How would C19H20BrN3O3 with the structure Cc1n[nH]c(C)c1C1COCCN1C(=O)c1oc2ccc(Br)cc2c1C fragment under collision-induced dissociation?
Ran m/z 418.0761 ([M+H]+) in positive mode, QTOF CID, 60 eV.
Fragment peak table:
mz|Height|ion
102.0469|30|C8H6+
114.0471|3|C9H6+
139.0876|3|C7H11N2O+
180.9653|29|C8H6Br+
192.9659|5|C9H6Br+
208.9603|6|C9H6BrO+
236.9552|100|C10H6BrO2+
